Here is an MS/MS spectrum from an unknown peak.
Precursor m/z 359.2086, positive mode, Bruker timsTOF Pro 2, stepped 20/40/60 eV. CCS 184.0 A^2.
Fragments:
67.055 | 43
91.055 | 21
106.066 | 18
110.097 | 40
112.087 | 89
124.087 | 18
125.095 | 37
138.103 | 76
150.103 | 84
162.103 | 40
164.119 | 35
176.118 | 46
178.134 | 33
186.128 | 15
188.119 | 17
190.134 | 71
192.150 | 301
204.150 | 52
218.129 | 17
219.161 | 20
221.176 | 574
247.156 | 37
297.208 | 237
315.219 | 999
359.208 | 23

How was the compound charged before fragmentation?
[M+H]+
Elemental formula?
C19H26N4O3
Proposed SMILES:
CC(C)c1n[nH]c(C2CN(C(=O)C3(C(=O)O)CC=CC3)CC2C2CC2)n1
